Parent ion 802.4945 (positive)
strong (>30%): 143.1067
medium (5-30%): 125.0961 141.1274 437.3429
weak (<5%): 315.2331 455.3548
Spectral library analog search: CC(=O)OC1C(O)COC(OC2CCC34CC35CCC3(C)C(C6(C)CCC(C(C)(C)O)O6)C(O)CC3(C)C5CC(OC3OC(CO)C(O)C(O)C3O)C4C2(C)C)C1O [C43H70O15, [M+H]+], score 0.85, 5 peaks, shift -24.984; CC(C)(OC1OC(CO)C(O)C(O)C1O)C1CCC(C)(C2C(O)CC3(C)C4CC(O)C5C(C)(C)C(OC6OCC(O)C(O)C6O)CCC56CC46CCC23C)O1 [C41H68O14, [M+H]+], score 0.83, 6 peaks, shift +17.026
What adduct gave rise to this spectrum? [M+NH4]+
Exact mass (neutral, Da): 784.4609
What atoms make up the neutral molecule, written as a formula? C41H68O14
Determine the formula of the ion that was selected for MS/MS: C41H72NO14+
Predicted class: Steroidal glycosides
SMILES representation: CC(C)(O)C1CCC(C)(C2C(O)CC3(C)C4CC(O)C5C(C)(C)C(OC6OCC(O)C(O)C6OC6OC(CO)C(O)C(O)C6O)CCC56CC46CCC23C)O1
Identify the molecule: Astragaloside III
Which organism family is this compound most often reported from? Fabaceae
Instrument: Orbitrap ID-X
Energy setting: NCE 15%
